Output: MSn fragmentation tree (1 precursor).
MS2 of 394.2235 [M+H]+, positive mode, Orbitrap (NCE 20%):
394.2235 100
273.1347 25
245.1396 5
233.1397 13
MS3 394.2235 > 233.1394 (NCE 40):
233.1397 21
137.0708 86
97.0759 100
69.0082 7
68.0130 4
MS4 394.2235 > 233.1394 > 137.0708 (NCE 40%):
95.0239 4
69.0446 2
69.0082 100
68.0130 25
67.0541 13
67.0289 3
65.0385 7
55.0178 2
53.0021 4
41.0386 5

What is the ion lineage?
C22H28N5O2+ -(C10H11NO)-> C12H17N4O+ -(C5H8N2)-> C7H9N2O+
- Which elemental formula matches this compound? C22H27N5O2
- SMILES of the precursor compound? CCCc1cc(=O)n(CC(=O)NCCc2ccccc2)c(-n2nc(C)cc2C)n1
